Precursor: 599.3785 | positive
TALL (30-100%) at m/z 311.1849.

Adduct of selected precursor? [2M+Na]+. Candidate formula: C16H24N4O. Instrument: Bruker timsTOF Pro 2. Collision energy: 20/40/60 eV combined. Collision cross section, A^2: 254.7.
